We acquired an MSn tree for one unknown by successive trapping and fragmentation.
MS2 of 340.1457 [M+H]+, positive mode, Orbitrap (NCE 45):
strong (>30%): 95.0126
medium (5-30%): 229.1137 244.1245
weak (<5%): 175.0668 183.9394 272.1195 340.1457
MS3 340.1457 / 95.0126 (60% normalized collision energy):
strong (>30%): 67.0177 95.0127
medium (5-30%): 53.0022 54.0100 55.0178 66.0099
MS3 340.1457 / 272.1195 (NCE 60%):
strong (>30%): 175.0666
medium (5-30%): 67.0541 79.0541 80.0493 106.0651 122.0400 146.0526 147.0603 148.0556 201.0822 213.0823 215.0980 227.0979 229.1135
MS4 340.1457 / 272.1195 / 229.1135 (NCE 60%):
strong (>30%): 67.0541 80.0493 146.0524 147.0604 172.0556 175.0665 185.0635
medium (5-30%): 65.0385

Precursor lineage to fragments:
C19H19FN3O2+, minus C14H16FN3 gives C5H3O2+
C19H19FN3O2+, minus C4H4O gives C15H15FN3O+, minus CHNO gives C14H14FN2+
1. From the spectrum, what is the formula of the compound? C19H18FN3O2
2. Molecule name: 3-[3-(4-FLUOROPHENYL)-1H-PYRAZOL-5-YL]-1-(FURAN-3-CARBONYL)PIPERIDINE
3. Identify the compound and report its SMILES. O=C(c1ccoc1)N1CCCC(c2cc(-c3ccc(F)cc3)n[nH]2)C1
